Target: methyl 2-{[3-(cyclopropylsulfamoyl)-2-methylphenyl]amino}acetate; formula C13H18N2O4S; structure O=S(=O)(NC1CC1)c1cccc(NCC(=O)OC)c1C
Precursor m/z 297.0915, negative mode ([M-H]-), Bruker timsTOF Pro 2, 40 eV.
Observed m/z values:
S (over 30%): 195.023 [C8H7N2O2S-], 182.028 [C8H8NO2S-], 180.012 [C8H6NO2S-], 178.088 [C10H12NO2-], 145.054 [C9H7NO-], 120.013 [C3H6NO2S-], 118.067 [C8H8N-], 117.059 [C8H7N-], 116.051 [C8H6N-]
M (5 to 30%): 242.049 [C10H12NO4S-], 237.070 [C11H13N2O2S-], 181.020 [C8H7NO2S-], 163.010 [C8H5NOS-], 134.062 [C8H8NO-], 115.043 [C8H5N-]
